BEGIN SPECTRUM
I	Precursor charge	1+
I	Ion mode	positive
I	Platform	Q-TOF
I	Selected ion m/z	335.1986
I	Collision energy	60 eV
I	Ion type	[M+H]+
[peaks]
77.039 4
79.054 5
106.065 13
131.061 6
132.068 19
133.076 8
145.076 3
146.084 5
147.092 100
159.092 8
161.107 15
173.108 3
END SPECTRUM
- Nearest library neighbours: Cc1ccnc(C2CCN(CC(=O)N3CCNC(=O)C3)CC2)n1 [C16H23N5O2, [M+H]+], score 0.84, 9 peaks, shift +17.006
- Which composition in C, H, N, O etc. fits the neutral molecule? C19H22N6
- Fragment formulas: 161.107 C10H13N2+; 147.092 C9H11N2+; 133.076 C8H9N2+; 132.068 C8H8N2+; 106.065 C7H8N+
- Proposed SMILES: CC1CCN(C)c2ccccc2N1Cc1nnnn1-c1ccccc1
